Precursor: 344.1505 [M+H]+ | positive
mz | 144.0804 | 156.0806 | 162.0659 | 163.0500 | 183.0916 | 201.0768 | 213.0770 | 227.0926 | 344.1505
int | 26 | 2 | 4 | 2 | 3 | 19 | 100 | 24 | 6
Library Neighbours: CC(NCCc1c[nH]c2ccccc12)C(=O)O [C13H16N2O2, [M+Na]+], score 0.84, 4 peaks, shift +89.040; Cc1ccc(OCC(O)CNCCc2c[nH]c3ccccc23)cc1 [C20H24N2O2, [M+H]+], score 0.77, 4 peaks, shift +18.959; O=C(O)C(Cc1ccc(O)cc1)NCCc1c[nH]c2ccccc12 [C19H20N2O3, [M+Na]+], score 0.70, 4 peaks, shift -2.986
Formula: C20H17N5O
Smiles: c1coc(-c2ccnc3nc(CCCc4c[nH]c5ccccc45)nn23)c1
Instrument: Orbitrap ID-X
Collision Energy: 45% (normalized)
